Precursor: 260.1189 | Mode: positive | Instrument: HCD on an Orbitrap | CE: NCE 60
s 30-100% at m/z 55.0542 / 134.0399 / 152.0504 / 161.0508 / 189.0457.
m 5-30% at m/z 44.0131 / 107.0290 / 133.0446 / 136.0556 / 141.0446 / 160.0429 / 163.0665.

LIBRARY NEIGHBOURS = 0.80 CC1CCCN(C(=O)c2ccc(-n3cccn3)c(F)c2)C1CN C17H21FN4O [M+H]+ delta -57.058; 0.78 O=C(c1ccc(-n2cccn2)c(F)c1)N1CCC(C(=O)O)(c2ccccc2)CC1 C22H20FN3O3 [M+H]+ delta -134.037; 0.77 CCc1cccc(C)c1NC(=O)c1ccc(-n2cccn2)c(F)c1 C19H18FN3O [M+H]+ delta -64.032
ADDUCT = [M+H]+
FORMULA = C14H14FN3O
FRAGMENTS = 189.0457 C10H6FN2O+, 163.0665 C9H8FN2+, 161.0508 C9H6FN2+, 160.0429 C9H5FN2+, 152.0504 C8H7FNO+, 134.0399 C8H5FN+, 107.0290 C7H4F+, 55.0542 C4H7+
GROUPS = amide, benzene ring, pyrazole, aryl fluoride
SMILES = O=C(NCC1CC1)c1cc(-c2ccn[nH]2)ccc1F
